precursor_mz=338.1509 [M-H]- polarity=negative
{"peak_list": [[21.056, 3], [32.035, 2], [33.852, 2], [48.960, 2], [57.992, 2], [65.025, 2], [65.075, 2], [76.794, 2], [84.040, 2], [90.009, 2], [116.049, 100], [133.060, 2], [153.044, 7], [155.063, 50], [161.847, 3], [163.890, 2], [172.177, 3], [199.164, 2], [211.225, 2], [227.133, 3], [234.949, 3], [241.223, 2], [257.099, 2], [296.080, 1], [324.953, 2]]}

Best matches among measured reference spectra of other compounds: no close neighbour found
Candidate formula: C19H21N3O3
Determine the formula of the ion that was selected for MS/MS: C19H20N3O3-
Major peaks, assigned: 155.063 C10H7N2-; 153.044 C10H5N2-; 116.049 C8H6N-
The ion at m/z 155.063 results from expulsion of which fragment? C9H13NO3
Translate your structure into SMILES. N#CCn1c(C(=O)NC2CC(O)C23CCOCC3)cc2ccccc21
Instrument: Bruker timsTOF Pro 2
Collision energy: 60 eV
Collision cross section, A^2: 194.9
